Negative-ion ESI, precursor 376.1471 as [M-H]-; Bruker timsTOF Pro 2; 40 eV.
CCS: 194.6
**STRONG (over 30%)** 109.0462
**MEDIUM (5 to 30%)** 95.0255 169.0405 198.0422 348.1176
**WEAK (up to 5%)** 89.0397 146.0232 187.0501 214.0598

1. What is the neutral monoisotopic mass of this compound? 377.1540
2. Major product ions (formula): 198.0422 C11H6N2O2-, 109.0462 C7H6F-, 95.0255 C4H3N2O-
3. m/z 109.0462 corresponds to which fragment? C7H6F-
4. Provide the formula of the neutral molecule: C22H20FN3O2
5. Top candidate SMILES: O=C(NC1(Cc2cccc(F)c2)CCC1)c1cccc(Oc2cnccn2)c1
